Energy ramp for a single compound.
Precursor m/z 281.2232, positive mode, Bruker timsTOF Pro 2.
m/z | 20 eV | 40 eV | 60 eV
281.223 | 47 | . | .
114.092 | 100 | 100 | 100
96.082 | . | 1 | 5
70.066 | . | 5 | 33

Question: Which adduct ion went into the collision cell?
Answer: [M+H]+
Question: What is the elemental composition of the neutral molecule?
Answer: C16H28N2O2
Question: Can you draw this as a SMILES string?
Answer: C1CC(C(=O)N2CCCC2C2CCCC2)N(CCO)C1
